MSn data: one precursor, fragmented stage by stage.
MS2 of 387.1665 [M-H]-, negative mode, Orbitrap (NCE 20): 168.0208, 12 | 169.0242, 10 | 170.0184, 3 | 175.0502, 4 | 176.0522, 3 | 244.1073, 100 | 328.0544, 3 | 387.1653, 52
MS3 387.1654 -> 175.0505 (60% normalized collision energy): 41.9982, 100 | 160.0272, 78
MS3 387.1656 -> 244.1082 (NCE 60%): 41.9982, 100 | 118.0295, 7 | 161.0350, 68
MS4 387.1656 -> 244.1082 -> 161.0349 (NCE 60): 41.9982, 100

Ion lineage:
C19H23N4O5- -(C10H16N2O3)-> C9H7N2O2-
C19H23N4O5- -(C6H9NO3)-> C13H14N3O2- -(C5H9N)-> C8H5N2O2-
Give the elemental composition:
C19H24N4O5
Report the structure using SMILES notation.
CCOC(=O)C(C)NC(=O)N1CCC(n2c(=O)[nH]c3ccccc3c2=O)CC1
